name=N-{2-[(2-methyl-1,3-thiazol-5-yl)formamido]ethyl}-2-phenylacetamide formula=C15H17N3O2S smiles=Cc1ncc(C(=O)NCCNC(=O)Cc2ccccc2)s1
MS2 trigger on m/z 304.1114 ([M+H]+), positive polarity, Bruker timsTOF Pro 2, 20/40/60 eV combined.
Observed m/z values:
- large [30-100%]: 169.0439 [C7H9N2OS+] 98.0060 [C4H4NS+] 126.0013 [C5H4NOS+] 91.0543 [C7H7+] 186.0701 [C7H12N3OS+]
- medium [5-30%]: 161.1080 [C10H13N2+] 162.0945 304.1114 [C15H18N3O2S+]
Collision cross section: 164.8
